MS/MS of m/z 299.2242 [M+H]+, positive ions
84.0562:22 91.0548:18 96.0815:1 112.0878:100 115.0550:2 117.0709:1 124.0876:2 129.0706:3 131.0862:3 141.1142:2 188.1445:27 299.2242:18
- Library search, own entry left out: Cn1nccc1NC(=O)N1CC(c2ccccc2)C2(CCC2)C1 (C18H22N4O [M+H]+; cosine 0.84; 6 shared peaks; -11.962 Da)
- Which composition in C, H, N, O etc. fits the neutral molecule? C18H26N4
- Assign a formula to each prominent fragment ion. 188.1445 C13H18N+, 112.0878 C5H10N3+, 91.0548 C7H7+, 84.0562 C3H6N3+
- Substance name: 2-benzyl-N-[(4-ethyl-5-methyl-4H-1,2,4-triazol-3-yl)methyl]cyclopentan-1-amine
- Deduced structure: CCn1c(C)nnc1CNC1CCCC1Cc1ccccc1
- MS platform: Bruker timsTOF Pro 2
- Energy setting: 20/40/60 eV combined
- CCS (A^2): 172.1
